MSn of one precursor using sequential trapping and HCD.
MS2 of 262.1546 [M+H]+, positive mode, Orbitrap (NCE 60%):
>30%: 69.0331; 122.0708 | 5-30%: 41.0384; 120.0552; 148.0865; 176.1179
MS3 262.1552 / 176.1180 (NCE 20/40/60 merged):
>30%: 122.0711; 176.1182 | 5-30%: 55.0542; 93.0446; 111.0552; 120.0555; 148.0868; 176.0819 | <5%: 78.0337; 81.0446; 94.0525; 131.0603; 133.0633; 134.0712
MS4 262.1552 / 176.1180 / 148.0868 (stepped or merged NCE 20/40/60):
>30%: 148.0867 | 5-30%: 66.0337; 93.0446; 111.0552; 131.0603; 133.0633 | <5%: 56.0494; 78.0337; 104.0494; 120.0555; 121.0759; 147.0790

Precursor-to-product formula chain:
C14H20N3O2+, minus C4H6O2 gives C10H14N3+, minus C2H4 gives C8H10N3+
From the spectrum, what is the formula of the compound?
C14H19N3O2
Proposed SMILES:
O=C(Nc1cccnc1N1CCC(O)CC1)C1CC1
